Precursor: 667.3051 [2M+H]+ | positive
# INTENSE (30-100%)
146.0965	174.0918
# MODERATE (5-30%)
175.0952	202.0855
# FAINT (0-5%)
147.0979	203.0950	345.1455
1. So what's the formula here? C20H19N3O2
2. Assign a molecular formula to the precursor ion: C40H39N6O4+
3. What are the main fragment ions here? 202.0855 C12H12NO2+, 174.0918 C11H12NO+, 146.0965 C10H12N+
4. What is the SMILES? Cc1ccc(C#N)cc1NC(=O)CN1C(=O)CCCc2ccccc21
5. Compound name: N-(5-cyano-2-methylphenyl)-2-(2-oxo-2,3,4,5-tetrahydro-1H-1-benzazepin-1-yl)acetamide
6. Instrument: Bruker timsTOF Pro 2
7. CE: 60 eV
8. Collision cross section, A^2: 255.2
